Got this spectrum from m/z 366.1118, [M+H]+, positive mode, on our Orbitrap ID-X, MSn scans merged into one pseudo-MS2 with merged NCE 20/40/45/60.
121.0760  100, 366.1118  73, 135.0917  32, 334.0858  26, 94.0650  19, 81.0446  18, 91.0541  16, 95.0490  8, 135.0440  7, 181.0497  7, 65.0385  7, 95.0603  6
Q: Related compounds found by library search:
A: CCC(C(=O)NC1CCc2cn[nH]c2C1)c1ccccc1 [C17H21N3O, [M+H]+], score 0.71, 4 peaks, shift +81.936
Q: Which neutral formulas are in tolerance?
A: C16H19N3O5S (0.0 ppm), C14H13F2N7O3 (-0.7 ppm), C14H21FNO7P (+1.5 ppm), C13H26ClF2NO2S2 (-4.5 ppm); 58 CHNOPSFCl formulas within 5 ppm
Q: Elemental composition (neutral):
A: C16H19N3O5S
Q: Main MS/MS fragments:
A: 334.0858 C15H16N3O4S+, 121.0760 C7H9N2+, 94.0650 C6H8N+
Q: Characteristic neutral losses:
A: CH4O (methanol) to 334.0858
Q: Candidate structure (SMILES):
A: COC(=O)c1ccc(OC)c(S(=O)(=O)NC2CCn3nccc3C2)c1
